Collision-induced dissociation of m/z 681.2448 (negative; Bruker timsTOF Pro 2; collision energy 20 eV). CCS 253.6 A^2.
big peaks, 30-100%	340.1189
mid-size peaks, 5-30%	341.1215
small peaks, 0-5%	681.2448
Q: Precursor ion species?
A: [2M-H]-
Q: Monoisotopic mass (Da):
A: 341.1263
Q: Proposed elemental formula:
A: C19H19NO5
Q: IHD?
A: 11
